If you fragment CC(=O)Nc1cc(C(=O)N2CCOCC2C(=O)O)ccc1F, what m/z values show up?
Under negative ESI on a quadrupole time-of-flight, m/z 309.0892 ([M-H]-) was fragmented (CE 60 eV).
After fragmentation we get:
199.050=3; 152.052=53; 132.046=100; 131.038=92; 118.030=11; 110.041=36; 109.034=6; 102.036=4; 91.019=31; 90.035=19; 89.027=25; 88.019=7
